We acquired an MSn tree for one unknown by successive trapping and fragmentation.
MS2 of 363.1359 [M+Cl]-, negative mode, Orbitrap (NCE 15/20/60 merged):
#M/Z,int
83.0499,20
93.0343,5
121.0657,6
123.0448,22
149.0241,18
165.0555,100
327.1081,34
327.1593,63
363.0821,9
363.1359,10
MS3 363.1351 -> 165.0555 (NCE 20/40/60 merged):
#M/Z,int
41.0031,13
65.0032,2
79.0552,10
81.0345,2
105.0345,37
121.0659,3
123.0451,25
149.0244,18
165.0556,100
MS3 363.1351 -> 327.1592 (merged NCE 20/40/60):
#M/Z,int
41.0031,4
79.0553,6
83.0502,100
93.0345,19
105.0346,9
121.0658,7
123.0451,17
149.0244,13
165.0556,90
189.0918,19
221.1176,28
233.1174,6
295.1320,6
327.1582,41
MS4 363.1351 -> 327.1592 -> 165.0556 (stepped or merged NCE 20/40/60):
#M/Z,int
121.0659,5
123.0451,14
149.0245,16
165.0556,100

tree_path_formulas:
C20H24ClO4- -(ClH)-> C20H23O4-
Q: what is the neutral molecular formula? C20H24O4. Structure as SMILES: COC(CCc1ccc(O)cc1)CC(=O)CCc1ccc(O)cc1.
